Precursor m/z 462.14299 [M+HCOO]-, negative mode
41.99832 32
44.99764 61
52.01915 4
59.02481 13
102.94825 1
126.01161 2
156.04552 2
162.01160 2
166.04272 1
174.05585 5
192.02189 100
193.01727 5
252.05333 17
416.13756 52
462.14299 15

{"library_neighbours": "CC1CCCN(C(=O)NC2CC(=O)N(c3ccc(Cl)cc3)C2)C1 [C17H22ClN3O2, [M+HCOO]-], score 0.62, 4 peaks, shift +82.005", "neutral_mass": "417.1455", "candidate_formulas": "C22H25ClFN3S (+1.5 ppm), C21H24ClN3O4 (-1.8 ppm), C15H27F3N3O3PS (-3.6 ppm); 74 CHNOPSFCl formulas within 5 ppm", "formula": "C21H24ClN3O4", "smiles": "COc1ccc(CCNC(=O)NC2CC(=O)N(c3ccc(Cl)cc3)C2)cc1OC", "instrument": "Orbitrap ID-X, MSn scans merged into one pseudo-MS2", "collision_energy": "merged NCE 15/20/40/60"}
